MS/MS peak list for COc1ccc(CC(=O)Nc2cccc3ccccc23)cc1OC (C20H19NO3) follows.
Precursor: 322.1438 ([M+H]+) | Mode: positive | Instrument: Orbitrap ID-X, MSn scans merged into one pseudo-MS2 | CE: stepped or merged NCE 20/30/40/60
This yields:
strong (>30%): 107.049 [C7H7O+] 144.081 [C10H10N+] 151.075 [C9H11O2+]
medium (5-30%): 77.038 [C6H5+] 78.046 [C6H6+] 79.054 [C6H7+] 89.039 [C7H5+] 90.046 [C7H6+] 91.054 [C7H7+] 95.049 [C6H7O+] 105.034 [C7H5O+] 106.041 [C7H6O+] 108.057 [C7H8O+] 115.054 117.070 127.054 [C10H7+] 135.044 [C8H7O2+] 143.073 [C10H9N+] 145.065 322.143 [C20H20NO3+]
